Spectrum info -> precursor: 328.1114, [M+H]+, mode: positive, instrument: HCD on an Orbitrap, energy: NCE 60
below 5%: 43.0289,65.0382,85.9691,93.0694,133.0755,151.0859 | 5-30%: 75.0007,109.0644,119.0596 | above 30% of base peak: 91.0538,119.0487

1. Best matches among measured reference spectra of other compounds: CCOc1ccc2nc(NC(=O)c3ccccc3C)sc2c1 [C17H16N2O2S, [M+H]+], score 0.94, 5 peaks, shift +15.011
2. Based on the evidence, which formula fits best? C17H17N3O2S
3. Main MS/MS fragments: 119.0487 C8H7O+, 91.0538 C7H7+, 85.9691 C2NOS+, 75.0007 CH3N2S+
4. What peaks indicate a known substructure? 91.0538 = benzyl/tropylium
5. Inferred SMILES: c1(CC(=O)NNC(=S)NC(=O)c2cccc(C)c2)ccccc1
